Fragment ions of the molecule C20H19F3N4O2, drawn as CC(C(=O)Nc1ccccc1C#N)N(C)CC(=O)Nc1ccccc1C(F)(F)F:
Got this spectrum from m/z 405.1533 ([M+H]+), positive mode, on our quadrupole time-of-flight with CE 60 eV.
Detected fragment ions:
131.0610  100 | 70.0653  96 | 168.0627  69 | 154.0469  33 | 90.0715  30 | 145.0765  29 | 199.0879  26 | 188.0688  21 | 127.0358  21 | 104.0497  15 | 145.0409  10 | 184.0639  10
Ion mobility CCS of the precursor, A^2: 189.3
